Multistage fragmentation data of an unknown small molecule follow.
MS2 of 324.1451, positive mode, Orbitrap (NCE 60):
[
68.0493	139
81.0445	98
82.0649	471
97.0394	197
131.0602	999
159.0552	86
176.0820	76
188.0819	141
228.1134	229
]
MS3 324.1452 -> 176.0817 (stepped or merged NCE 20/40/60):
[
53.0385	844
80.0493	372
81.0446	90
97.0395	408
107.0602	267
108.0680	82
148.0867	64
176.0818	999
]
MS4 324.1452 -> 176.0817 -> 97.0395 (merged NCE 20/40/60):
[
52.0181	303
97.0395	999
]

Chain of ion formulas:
C17H18N5O2+ -(C8H8N2O)-> C9H10N3O+ -(C5H5N)-> C4H5N2O+
ADDUCT	[M+H]+
FORMULA	C17H17N5O2
SMILES	O=C(Cn1cnc2ccccc21)N1CCC(Oc2cnccn2)C1
